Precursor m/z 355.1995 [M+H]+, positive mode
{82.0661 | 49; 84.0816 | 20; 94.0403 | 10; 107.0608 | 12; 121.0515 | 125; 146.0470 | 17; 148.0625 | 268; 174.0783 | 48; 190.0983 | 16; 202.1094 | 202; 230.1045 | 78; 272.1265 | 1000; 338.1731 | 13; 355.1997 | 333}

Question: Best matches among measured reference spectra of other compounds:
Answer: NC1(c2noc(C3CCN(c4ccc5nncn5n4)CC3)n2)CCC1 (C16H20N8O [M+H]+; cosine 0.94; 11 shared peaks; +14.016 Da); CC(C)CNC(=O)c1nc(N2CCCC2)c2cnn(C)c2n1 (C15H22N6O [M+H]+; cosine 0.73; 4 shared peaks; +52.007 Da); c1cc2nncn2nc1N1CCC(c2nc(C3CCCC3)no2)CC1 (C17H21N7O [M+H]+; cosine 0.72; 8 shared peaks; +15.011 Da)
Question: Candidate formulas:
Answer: C17H22N8O (+1.6 ppm), C22H24F2N2 (+4.1 ppm), C16H34O4S2 (+6.7 ppm), C13H28ClFN6O2 (-6.8 ppm); 42 CHNOPSFCl formulas within 10 ppm
Question: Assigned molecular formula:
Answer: C17H22N8O
Question: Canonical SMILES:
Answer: c1cc(N2CCC(c3nc(C4(N)CCCC4)no3)CC2)nn2cnnc12
Question: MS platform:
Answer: Bruker timsTOF Pro 2
Question: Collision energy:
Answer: stepped 20/40/60 eV
Question: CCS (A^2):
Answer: 178.2
